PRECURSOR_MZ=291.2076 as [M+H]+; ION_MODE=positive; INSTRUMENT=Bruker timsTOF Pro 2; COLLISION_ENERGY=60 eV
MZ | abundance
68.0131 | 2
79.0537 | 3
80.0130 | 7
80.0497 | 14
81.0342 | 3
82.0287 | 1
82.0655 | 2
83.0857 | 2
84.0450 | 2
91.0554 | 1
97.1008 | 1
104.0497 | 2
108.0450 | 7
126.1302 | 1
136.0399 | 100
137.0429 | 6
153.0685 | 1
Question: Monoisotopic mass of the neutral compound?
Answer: 290.1994
Question: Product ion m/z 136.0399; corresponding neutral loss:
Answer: C10H21N
Question: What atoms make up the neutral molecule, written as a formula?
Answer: C17H26N2O2
Question: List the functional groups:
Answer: amide
Question: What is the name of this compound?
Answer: 1-(3-cyclopropyl-1,2-oxazole-5-carbonyl)-2-(2-methylpropyl)azepane
Question: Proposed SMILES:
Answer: CC(C)CC1CCCCCN1C(=O)c1cc(C2CC2)no1
